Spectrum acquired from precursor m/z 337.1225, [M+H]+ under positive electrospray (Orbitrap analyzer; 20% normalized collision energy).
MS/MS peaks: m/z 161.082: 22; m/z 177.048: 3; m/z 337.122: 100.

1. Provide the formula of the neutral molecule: C17H16N6S
2. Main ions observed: 161.082 C8H9N4+
3. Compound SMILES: c1ccc2c(N3CCN(c4nccn5nccc45)CC3)nsc2c1
